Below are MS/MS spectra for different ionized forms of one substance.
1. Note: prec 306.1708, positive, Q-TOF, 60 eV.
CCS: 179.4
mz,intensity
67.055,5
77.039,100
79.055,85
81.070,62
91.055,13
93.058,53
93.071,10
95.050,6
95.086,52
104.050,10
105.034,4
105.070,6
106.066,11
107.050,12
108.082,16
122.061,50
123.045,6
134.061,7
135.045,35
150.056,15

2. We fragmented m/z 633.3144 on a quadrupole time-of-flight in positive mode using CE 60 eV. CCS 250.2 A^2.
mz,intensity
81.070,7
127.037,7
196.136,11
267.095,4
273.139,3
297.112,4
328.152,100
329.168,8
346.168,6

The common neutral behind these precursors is 305.1635 from 306.1708 as [M+H]+; 305.1626 from 633.3144 as [2M+Na]+.
1. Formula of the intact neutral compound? C17H23NO4
2. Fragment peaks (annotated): from the [M+H]+ precursor, 95.086 C7H11+, 93.058 C6H7N+, 81.070 C6H9+, 79.055 C6H7+, 77.039 C6H5+
3. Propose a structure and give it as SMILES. COC1CCCC(CC(=O)Nc2ccc(C(=O)O)c(C)c2)C1
